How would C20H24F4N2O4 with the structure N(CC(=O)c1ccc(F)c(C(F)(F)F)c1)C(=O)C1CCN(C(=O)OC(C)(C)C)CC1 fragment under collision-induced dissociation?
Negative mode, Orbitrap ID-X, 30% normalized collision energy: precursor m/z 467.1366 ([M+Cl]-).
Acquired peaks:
220.0385 53
331.1070 116
431.1600 999 C20H23F4N2O4-
